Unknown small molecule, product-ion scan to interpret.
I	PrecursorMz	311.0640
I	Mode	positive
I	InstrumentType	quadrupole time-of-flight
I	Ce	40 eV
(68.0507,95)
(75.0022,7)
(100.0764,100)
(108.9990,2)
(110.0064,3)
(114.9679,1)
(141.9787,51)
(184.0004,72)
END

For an [M+H]+ ion, the uncharged species has mass 311.0640 - 1.0073 = 310.0567 Da.
formula_candidates=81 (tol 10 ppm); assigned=C12H14N4O2S2; error=+2.9 ppm; rdbe=8
Diagnostic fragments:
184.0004 C6H6N3S2+, loss of C6H9NO2
100.0764 C5H10NO+, loss of C7H5N3OS2
68.0507 C4H6N+, loss of C8H9N3O2S2
Result: (2R,4S)-4-methoxy-N-[3-(thiophen-2-yl)-1,2,4-thiadiazol-5-yl]pyrrolidine-2-carboxamide | C12H14N4O2S2 | COC1CNC(C(=O)Nc2nc(-c3cccs3)ns2)C1
